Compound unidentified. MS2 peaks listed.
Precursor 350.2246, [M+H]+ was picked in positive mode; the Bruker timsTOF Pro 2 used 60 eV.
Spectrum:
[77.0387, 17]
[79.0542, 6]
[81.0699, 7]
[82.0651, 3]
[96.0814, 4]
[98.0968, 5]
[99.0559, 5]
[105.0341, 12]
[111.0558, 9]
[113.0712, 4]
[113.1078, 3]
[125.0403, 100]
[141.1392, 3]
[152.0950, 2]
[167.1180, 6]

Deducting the [M+H]+ adduct from the precursor gives 350.2246 - 1.0073 = 349.2173 Da.
23 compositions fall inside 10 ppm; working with C19H28FN3O2 (+2.2 ppm; RDBE 7).
Fragments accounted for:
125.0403 C7H6FO+, loss of C12H23N3O
111.0558 C5H7N2O+, loss of C14H22FNO
105.0341 C7H5O+, loss of C12H24FN3O
81.0699 C6H9+, loss of C13H20FN3O2
77.0387 C6H5+, loss of C13H24FN3O2; phenyl
Possible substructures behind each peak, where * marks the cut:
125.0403 *Cc1ccc(O*)c(F)c1
We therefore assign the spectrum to c1cc(CNC(=O)N2CCC3CCC(C2)N3C)cc(F)c1OC(C)C, a compound of formula C19H28FN3O2.
